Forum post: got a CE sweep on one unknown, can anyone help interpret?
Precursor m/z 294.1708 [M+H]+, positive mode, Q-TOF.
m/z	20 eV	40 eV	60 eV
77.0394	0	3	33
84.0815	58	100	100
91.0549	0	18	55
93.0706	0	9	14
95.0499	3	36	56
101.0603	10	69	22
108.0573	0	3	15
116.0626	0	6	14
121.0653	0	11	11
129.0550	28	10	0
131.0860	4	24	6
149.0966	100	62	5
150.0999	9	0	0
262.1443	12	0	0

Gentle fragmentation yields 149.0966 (C10H13O+) as the main ion, while stronger fragmentation makes 84.0815 (C5H10N+) the main ion.
{"fragments": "262.1443 C15H20NO3+, 149.0966 C10H13O+, 131.0860 C10H11+, 129.0550 C6H9O3+, 121.0653 C8H9O+, 116.0626 C9H8+, 108.0573 C7H8O+, 101.0603 C5H9O2+", "formula": "C16H23NO4", "smiles": "COC(=O)CCCC(=O)N1CCCCC1c1ccc(C)o1"}
